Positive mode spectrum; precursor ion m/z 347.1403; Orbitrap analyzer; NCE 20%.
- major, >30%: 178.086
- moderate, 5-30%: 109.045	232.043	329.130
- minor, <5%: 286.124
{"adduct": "[M+H]+", "candidate_formulas": "C18H19FN2O4 (+0.4 ppm), C19H23O4P (-1.1 ppm), C19H15FN6 (-3.5 ppm); 40 CHNOPSFCl formulas within 5 ppm", "formula": "C18H19FN2O4", "precursor_ion": "C18H20FN2O4+", "fragments": "329.130 C18H18FN2O3+, 178.086 C10H12NO2+, 109.045 C7H6F+", "neutral_losses": "H2O (water) to 329.130", "rdbe": "10", "groups": "alcohol, urea, benzene ring, aryl fluoride", "smiles": "CC(O)(CNC(=O)NCc1ccc(F)cc1)c1ccc2c(c1)OCO2"}
